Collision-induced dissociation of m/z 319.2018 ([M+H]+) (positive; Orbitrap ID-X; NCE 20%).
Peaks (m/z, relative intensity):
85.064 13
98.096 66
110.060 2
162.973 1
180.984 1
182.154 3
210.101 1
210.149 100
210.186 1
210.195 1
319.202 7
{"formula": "C18H26N2O3", "smiles": "Cc1cnccc1OCC1CCN(C(=O)C2CCCCO2)CC1"}
